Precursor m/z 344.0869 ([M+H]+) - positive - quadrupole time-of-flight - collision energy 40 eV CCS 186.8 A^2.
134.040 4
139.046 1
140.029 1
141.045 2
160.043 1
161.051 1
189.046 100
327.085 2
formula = C17H14FN3O2S
fragments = 189.046 C10H6FN2O+
smiles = c1(S(C)=O)ccc(NC(=O)c2ccn(-c3ccccc3F)n2)cc1
